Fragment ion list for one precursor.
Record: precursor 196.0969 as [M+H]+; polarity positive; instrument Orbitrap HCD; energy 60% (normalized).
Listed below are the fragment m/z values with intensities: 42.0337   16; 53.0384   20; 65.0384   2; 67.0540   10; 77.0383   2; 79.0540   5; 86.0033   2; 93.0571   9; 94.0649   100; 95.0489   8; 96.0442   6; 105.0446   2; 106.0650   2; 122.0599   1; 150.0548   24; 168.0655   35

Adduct [M+H]+ -> M = 196.0969 - 1.0073 = 195.0896 Da
The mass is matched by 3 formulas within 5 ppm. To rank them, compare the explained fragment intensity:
C10H13NO3 +0.4 ppm, 99%
C8H15F2NS +1.5 ppm, 33%
C5H14ClN5O +4.8 ppm, 17%
Second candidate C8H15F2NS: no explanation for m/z 150.0548. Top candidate C10H13NO3: C8H8NO2+.
With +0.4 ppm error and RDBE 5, C10H13NO3 fits the fragments better than the alternatives.
With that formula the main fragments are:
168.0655 C8H10NO3+, loss of ethylene (C2H4)
150.0548 C8H8NO2+, loss of C2H6O
94.0649 C6H8N+, loss of C4H6O3
93.0571 C6H7N+, loss of C4H7O3
For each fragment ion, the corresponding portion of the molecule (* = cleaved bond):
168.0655 *n1c(C)cc(C)c(C(=O)O)c1=O
150.0548 *C(=O)c1c(C)cc(C)n(*)c1=O
Output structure CCn1c(C)cc(C)c(C(=O)O)c1=O, formula C10H13NO3.
Exact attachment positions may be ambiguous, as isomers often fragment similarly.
